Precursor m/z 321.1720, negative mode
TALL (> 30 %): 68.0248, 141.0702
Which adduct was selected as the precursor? [M-H]-. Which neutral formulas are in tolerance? C11H23F5N4O (+0.2 ppm), C19H22N4O (-0.3 ppm), C18H26O5 (+3.9 ppm), C16H28F2O2S (+4.6 ppm); 13 CHNOPSFCl formulas within 5 ppm. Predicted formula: C19H22N4O. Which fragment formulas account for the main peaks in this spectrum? 68.0248 C2H2N3-. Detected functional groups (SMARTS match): amide, benzene ring. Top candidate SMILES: CC(C)C(Cn1ccnn1)NC(=O)Cc1cccc2ccccc12. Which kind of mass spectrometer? Orbitrap ID-X. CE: 30% (normalized).
